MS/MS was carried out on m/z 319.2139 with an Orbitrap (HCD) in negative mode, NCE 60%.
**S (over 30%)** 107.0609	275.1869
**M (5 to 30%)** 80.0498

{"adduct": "[M-H]-", "neutral_mass": "320.2212", "candidate_formulas": "C17H28N4O2 (-0.2 ppm), C17H36OS2 (+1.3 ppm), C10H28N10S (-2.3 ppm), C12H29ClN8 (+2.5 ppm), C10H25FN10O (+4.7 ppm); 7 CHNOPSFCl formulas within 5 ppm", "formula": "C17H28N4O2", "fragments": "275.1869 C15H23N4O-, 107.0609 C6H7N2-", "smiles": "CC(C)CN1CCN(C(=O)c2n[nH]c3c2CC(C)OC3C)CC1"}
